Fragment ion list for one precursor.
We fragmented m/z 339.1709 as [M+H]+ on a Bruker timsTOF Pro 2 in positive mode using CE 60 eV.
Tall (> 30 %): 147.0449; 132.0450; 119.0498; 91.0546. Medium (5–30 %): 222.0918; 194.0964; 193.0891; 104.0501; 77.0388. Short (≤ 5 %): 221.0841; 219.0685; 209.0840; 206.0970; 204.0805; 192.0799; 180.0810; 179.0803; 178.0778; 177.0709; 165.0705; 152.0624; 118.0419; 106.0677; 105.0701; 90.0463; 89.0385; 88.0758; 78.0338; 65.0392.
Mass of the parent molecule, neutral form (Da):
338.1630
Which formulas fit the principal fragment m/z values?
194.0964 C14H12N+, 193.0891 C14H11N+, 147.0449 C9H7O2+, 132.0450 C8H6NO+, 119.0498 C8H7O+, 104.0501 C7H6N+, 91.0546 C7H7+, 77.0388 C6H5+
Interpret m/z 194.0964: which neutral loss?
C6H11NO3
Molecular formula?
C20H22N2O3
Sum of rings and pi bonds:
11
SMILES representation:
O=C(Nc1ccccc1CN1CCOCC1)c1ccc2c(c1)COC2
